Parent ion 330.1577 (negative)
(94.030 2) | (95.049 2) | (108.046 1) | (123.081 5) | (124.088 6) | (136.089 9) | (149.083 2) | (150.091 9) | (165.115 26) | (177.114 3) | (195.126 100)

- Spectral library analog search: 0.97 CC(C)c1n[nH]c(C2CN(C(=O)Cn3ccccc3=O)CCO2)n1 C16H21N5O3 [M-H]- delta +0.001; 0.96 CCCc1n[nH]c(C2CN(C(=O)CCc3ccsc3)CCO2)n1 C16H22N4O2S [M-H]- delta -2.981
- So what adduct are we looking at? [M-H]-
- Exact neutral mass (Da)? 331.1644
- Which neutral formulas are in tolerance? C8H23ClFN9O2 (+0.8 ppm), C16H21N5O3 (+1.6 ppm), C12H26FNO8 (+2.2 ppm), C10H22N9O2P (+4.7 ppm); 35 CHNOPSFCl formulas within 10 ppm
- what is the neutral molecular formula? C16H21N5O3
- Assign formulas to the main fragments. 195.126 C9H15N4O-; 165.115 C8H13N4-; 136.089 C7H10N3-; 124.088 C6H10N3-
- Molecular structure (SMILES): CCCc1n[nH]c(C2CN(C(=O)Cn3ccccc3=O)CCO2)n1
- MS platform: Bruker timsTOF Pro 2
- Collision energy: 40 eV
- Collision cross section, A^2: 178.6
